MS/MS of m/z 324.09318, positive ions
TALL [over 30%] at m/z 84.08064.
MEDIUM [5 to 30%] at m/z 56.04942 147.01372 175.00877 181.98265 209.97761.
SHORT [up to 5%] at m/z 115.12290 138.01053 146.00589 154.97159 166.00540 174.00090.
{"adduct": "[M+H]+", "neutral_mass": "323.0859", "formula": "C15H18ClN3OS", "fragments": "209.97761 C9H5ClNOS+; 181.98265 C8H5ClNS+; 174.00090 C9H4NOS+; 147.01372 C8H5NS+; 146.00589 C8H4NS+; 84.08064 C5H10N+; 56.04942 C3H6N+", "rdbe": "8", "smiles": "c1cc(-c2c[nH]cc2C(=O)N2CCCC(NC)C2)sc1Cl", "instrument": "Orbitrap ID-X", "collision_energy": "NCE 60"}
